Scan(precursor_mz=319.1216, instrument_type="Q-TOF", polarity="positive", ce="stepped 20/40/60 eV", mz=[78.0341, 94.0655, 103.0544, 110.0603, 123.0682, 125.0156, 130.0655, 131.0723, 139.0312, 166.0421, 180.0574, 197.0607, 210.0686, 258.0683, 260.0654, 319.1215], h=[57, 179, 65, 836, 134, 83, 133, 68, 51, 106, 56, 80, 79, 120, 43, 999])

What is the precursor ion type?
[M+H]+
Q: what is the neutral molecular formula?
C17H19ClN2O2
In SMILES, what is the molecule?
N1(Cc2ccn(C)c(=O)c2)CCOC(c2ccc(Cl)cc2)C1
